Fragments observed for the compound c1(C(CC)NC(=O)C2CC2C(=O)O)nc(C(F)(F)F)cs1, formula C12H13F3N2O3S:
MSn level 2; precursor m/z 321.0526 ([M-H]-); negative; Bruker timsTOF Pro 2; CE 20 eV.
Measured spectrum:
[
{"mz": 81.9753, "i": 0.04}
{"mz": 124.0784, "i": 0.05}
{"mz": 151.9790, "i": 0.65}
{"mz": 168.0664, "i": 0.12}
{"mz": 243.0761, "i": 0.08}
{"mz": 261.0369, "i": 0.03}
{"mz": 277.0600, "i": 0.05}
{"mz": 281.0414, "i": 0.02}
{"mz": 301.0476, "i": 0.09}
{"mz": 321.0516, "i": 1.00}
]
Ion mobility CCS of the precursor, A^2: 176.8
